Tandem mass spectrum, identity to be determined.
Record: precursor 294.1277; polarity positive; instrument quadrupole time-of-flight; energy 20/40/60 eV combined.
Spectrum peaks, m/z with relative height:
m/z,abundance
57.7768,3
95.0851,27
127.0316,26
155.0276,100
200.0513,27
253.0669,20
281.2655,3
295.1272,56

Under [M+H-H2O]+, neutral M equals 294.1277 + 17.0033 = 311.1310 Da.
Of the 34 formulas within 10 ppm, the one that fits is C14H21N3O3S (+2.0 ppm, RDBE 6).
How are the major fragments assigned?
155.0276 C6H7N2OS+, loss of C8H13NO
127.0316 C5H7N2S+, loss of C9H13NO2
95.0851 C7H11+, loss of C7H9N3O2S
These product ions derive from Cc1nc(NC(=O)C(=O)NCC2(O)CCCCC2)sc1C, molecular formula C14H21N3O3S.
